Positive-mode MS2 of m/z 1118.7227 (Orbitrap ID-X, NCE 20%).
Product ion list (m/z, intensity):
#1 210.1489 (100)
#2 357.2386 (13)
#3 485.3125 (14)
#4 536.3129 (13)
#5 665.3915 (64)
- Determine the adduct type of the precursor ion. [M+NH4]+
- Neutral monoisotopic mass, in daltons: 1100.6886
- Give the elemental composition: C60H92N8O11
- Structure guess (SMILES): CCC(C)C1NC(=O)C2CCCN2C(=O)C(Cc2ccccc2)N(C)C(=O)C(Cc2ccccc2)NC(=O)C(C(C)C)N(C)C(=O)C(C(C)CC)OC(=O)C(C(C)(C)O)N(C)C(=O)C(CC(C)C)NC(=O)C(C(C)C)N(C)C1=O
- Which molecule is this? Aureobasidin A
